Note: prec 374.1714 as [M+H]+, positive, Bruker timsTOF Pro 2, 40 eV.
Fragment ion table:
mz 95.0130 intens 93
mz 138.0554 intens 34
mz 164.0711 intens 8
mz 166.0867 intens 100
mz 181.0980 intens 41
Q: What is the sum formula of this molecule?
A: C19H23N3O5
Q: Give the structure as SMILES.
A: CC(C)C(NC(=O)c1ccco1)C(=O)N1CCN(C(=O)c2ccco2)CC1
